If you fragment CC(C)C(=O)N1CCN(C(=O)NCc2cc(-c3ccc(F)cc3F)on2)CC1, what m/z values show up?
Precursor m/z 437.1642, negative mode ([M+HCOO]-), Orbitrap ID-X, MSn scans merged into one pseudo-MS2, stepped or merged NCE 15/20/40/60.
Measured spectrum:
44.998;223
65.998;999
72.000;42
73.008;273
93.015;485
98.004;26
112.019;21
113.021;126
118.010;21
132.026;25
138.016;65
160.020;282
180.026;401
391.158;59
